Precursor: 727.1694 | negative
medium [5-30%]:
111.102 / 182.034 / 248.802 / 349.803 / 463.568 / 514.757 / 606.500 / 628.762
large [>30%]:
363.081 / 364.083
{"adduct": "[2M-H]-", "formula": "C17H17FN2O4S", "instrument": "Bruker timsTOF Pro 2", "collision_energy": "20/40/60 eV combined", "ccs": "242.2"}
